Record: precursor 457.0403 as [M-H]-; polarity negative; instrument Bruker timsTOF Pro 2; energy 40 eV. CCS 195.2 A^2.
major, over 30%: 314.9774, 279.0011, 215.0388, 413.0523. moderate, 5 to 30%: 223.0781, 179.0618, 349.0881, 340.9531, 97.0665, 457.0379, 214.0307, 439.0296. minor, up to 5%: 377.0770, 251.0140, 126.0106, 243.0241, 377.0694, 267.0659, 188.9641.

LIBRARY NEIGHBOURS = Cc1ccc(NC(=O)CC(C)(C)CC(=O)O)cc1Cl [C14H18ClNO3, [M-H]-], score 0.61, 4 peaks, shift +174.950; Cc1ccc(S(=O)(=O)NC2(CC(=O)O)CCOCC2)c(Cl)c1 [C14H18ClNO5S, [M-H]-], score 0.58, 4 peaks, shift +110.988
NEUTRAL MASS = 458.0470
FORMULA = C19H20Cl2N2O5S
FRAGMENTS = 439.0296 C19H17Cl2N2O4S-; 413.0523 C18H19Cl2N2O3S-; 377.0770 C18H18ClN2O3S-; 314.9774 C12H9Cl2N2O2S-; 97.0665 C6H9O-
SMILES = CC(C)(CC(=O)O)CC(=O)Nc1ccc(Cl)c(S(=O)(=O)Nc2cccc(Cl)c2)c1
